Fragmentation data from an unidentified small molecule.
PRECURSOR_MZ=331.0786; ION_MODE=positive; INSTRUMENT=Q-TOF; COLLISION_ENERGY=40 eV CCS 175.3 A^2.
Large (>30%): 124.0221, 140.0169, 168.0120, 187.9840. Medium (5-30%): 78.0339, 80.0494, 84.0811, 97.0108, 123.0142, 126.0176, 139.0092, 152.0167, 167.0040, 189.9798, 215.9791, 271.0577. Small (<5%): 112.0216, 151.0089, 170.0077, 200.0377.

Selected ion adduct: [M+H]+
Give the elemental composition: C13H18N2O4S2
Present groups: ester; methoxy; sulfonamide; thioether; pyridine; piperidine
Identify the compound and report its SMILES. COC(=O)CSc1ccc(S(=O)(=O)N2CCCCC2)cn1
